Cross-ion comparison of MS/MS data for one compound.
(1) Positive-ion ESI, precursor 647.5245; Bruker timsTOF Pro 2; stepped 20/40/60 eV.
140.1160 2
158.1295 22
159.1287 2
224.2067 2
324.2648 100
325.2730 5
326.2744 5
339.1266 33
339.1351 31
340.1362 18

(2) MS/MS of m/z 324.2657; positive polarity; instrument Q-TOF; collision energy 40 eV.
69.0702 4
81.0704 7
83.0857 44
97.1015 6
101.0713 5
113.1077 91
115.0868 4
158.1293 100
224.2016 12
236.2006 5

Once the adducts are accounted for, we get 323.2586 from 647.5245 as [2M+H]+, 323.2584 from 324.2657 as [M+H]+.
1. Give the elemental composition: C18H33N3O2
2. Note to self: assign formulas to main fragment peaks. from the [2M+H]+ precursor, 324.2648 C18H34N3O2+, 158.1295 C7H16N3O+
3. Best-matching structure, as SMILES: CC(C)(C)C1CCC(C(=O)N2CCCN(CC(N)=O)CC2)CC1
